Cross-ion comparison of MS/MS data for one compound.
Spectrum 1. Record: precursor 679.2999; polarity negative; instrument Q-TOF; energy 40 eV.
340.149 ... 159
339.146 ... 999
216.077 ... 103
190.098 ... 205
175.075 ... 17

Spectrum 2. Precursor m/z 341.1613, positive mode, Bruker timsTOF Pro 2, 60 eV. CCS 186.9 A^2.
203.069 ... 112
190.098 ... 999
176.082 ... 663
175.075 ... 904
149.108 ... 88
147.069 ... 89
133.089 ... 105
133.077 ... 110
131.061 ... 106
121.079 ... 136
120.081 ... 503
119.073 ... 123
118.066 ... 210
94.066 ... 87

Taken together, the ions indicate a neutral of 340.1536 from 679.2999 as [2M-H]-, 340.1540 from 341.1613 as [M+H]+.
formula: C18H20N4O3
fragments: from the [2M-H]- precursor, 339.146 C18H19N4O3-; 216.077 C11H10N3O2-; 190.098 C10H12N3O-
smiles: COc1cccc(NC(=O)Cc2c(C)nc3c(c2C)c(=O)[nH]n3C)c1
